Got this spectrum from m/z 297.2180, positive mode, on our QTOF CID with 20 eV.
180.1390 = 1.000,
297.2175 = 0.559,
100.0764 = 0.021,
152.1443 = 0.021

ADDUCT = [M+H]+
FORMULA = C16H28N2O3
SMILES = O=C(NCC1COCCO1)N1CCCC1C1CCCCC1
